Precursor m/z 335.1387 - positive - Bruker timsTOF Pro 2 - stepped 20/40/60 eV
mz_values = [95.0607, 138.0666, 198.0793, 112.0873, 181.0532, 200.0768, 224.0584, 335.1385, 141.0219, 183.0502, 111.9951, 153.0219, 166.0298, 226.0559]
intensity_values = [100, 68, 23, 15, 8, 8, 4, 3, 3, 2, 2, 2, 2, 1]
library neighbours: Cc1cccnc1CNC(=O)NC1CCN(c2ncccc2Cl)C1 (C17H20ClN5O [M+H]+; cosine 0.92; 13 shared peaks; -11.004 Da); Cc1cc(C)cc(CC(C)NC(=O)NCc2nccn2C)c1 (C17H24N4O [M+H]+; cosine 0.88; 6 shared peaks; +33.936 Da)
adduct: [M+H]+
candidate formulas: C15H19ClN6O (+1.6 ppm), C12H25ClF2N2O2S (+6.3 ppm), C12H22F4N2O2S (-7.1 ppm), C8H24ClN6O4P (+8.7 ppm); 65 CHNOPSFCl formulas within 10 ppm
formula: C15H19ClN6O
rdbe: 9
groups: urea; pyridine; pyrrolidine; imidazole; aryl chloride
smiles: Cn1ccnc1CNC(=O)NC1CCN(c2ncccc2Cl)C1
